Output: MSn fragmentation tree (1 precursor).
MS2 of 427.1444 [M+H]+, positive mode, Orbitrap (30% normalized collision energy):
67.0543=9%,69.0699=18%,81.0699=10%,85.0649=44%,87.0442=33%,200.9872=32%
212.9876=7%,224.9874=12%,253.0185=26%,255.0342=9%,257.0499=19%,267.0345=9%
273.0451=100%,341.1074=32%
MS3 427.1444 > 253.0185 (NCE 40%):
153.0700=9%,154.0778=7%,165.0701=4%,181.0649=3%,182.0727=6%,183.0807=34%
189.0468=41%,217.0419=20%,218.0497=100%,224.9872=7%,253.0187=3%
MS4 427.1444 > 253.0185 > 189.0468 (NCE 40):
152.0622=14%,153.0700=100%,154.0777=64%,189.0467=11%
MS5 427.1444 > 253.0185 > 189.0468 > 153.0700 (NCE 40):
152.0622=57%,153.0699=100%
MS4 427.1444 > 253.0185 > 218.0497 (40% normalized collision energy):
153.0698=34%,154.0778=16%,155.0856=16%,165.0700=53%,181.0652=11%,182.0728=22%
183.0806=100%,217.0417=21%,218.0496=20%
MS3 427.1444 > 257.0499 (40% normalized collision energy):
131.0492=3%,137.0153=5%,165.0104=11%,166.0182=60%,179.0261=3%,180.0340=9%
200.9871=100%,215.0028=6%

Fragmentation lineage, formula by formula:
C22H29Cl2O4+ -(C9H18O3)-> C13H11Cl2O+ -(Cl)-> C13H11ClO+
C22H29Cl2O4+ -(C9H14O3)-> C13H15Cl2O+
1. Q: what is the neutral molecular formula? C22H28Cl2O4
2. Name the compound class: Benzenoids > Indanes > Indanones
3. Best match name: DCPIB
4. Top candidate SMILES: CCCCC1(C2CCCC2)Cc2cc(OCCCC(=O)O)c(Cl)c(Cl)c2C1=O
